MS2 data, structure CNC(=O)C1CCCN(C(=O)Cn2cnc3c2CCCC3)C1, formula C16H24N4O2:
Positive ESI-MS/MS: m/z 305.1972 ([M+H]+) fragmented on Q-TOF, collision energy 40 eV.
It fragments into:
+++, >30%: [155.1186,163.0873,305.1980]
++, 5-30%: [84.0816,112.0765,123.0923,135.0927,183.1134]
